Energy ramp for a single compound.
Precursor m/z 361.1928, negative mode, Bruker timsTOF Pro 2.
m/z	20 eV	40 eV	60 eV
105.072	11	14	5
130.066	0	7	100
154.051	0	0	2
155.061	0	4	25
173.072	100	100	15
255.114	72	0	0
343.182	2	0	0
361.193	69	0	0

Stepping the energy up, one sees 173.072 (C10H9N2O-) lose its lead to 130.066 (C9H8N-).
1. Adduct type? [M-H]-
2. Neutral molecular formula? C23H26N2O2
3. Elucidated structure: Cc1cccc(CC2(O)CCN(C(=O)c3cc4ccc(C)cc4[nH]3)CC2)c1
4. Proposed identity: 1-(6-methyl-1H-indole-2-carbonyl)-4-[(3-methylphenyl)methyl]piperidin-4-ol
